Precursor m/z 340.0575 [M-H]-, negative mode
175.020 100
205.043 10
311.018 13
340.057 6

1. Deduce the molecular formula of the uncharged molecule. C17H15N3OS2
2. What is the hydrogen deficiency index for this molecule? 12
3. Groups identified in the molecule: amide; thioether; benzene ring; pyridine; thiazole
4. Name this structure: 4-(ethylthio)-N-(4-(pyridin-3-yl)thiazol-2-yl)benzamide
5. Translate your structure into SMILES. n1cccc(-c2csc(NC(=O)c3ccc(SCC)cc3)n2)c1
6. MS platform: Orbitrap ID-X
7. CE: 45% (normalized)
